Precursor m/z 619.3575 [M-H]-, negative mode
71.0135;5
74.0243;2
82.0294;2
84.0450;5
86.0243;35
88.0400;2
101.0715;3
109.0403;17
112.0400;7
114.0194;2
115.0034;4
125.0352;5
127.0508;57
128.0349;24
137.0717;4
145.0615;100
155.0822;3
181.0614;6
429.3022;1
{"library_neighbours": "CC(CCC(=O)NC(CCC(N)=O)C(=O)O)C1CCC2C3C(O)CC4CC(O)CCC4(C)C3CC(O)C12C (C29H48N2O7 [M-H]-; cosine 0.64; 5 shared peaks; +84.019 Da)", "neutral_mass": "620.3673", "formula": "C33H52N2O9", "fragments": "145.0615 C5H9N2O3-; 128.0349 C5H6NO3-; 127.0508 C5H7N2O2-; 109.0403 C5H5N2O-; 86.0243 C3H4NO2-", "smiles": "CC(CCC(=O)O)C1CCC2C3CCC4CC(OC(=O)C(CC(=O)O)NC(=O)CCC(N)C(=O)O)CCC4(C)C3CCC12C", "name": "GSTO-IN-2", "instrument": "Orbitrap ID-X", "collision_energy": "NCE 60"}
